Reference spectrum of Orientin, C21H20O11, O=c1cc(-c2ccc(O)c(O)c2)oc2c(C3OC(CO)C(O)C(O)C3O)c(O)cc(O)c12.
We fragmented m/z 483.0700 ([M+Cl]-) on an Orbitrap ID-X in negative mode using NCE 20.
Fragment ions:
>30%: 447.0913
5-30%: 327.0495 357.0598
